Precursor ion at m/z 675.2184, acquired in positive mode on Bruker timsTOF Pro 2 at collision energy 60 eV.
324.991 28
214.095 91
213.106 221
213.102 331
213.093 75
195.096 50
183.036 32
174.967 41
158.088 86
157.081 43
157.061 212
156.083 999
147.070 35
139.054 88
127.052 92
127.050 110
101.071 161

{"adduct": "[2M+H]+", "formula": "C13H15F4N3O3", "rdbe": "6", "smiles": "O=C(CNC(=O)NCCOc1ccc(F)cc1)NCC(F)(F)F"}
